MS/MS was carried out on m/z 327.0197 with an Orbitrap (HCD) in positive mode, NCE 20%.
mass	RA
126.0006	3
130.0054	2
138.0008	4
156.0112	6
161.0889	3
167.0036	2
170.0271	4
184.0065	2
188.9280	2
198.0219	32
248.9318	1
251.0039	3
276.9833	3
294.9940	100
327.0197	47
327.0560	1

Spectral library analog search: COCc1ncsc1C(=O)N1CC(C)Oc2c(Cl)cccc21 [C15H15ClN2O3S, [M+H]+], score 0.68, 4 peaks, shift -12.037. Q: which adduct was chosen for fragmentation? [M+H]+. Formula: C13H11ClN2O4S. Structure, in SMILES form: c1(NC(=O)COc2cncc(Cl)c2)ccsc1C(=O)OC. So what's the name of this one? methyl 3-({[(5-chloro-3-pyridinyl)oxy]acetyl}amino)-2-thiophenecarboxylate.
